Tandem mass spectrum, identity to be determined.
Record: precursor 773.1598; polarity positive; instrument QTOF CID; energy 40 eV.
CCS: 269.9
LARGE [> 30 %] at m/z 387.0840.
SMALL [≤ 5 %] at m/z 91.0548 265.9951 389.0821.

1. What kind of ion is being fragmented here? [2M+H]+
2. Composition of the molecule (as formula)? C19H18N2O3S2
3. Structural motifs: amide; aniline nitrogen; sulfonamide; benzene ring; thiophene
4. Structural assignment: CN(Cc1ccccc1)C(=O)c1ccc(NS(=O)(=O)c2cccs2)cc1
